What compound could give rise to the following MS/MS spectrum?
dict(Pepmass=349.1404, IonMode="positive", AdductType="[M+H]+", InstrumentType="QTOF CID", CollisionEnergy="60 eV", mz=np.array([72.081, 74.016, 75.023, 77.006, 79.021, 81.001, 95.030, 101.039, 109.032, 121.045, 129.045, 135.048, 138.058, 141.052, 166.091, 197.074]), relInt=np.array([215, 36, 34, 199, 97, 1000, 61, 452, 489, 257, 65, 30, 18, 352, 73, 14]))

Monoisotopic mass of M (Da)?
348.1319
Which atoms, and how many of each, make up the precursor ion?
C15H23F2N2O3S+
For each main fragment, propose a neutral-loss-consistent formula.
141.052 C8H7F2+, 121.045 C8H6F+, 109.032 C3H9O2S+, 101.039 C8H5+, 81.001 CH5O2S+
Q: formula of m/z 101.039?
C8H5+
Interpret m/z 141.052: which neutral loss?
C7H16N2O3S
Anyone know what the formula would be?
C15H22F2N2O3S
Unsaturation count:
5
Substructures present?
urea; benzene ring; aryl fluoride
Structure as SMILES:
C(C(C)N(C)C(=O)NCCc1ccc(F)cc1F)S(=O)(=O)CC
